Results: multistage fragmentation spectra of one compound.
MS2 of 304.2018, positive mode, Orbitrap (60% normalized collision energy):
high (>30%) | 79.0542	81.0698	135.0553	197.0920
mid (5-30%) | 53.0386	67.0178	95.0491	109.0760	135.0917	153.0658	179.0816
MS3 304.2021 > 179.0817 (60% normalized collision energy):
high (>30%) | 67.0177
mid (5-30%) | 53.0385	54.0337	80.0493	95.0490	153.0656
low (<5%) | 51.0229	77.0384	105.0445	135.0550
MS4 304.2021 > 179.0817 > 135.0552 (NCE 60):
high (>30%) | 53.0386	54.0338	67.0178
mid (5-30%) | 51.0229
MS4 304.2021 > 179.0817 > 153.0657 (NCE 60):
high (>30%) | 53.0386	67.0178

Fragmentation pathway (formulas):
C17H26N3O2+ -(C8H15N)-> C9H11N2O2+ -(C2H4O)-> C7H7N2O+
C17H26N3O2+ -(C8H15N)-> C9H11N2O2+ -(C2H2)-> C7H9N2O2+
Question: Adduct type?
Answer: [M+H]+
Question: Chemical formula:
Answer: C17H25N3O2
Question: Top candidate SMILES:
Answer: n1c2c(c(C(=O)NCC=CC3CC3)n1CC)CC(C)OC2C
